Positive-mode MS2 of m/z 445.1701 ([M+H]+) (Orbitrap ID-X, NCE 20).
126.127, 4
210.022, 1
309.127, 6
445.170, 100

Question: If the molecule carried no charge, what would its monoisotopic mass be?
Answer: 444.1631
Question: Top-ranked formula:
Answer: C22H25FN4O3S
Question: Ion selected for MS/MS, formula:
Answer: C22H26FN4O3S+
Question: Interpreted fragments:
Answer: 126.127 C8H16N+
Question: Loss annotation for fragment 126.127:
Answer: C14H10FN3O3S
Question: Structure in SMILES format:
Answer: CC1CCCCN1CCNS(=O)(=O)c1ccccc1-c1nc(-c2ccc(F)cc2)no1
Question: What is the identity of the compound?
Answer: 2-[3-(4-FLUOROPHENYL)-1,2,4-OXADIAZOL-5-YL]-N-[2-(2-METHYLPIPERIDIN-1-YL)ETHYL]BENZENE-1-SULFONAMIDE
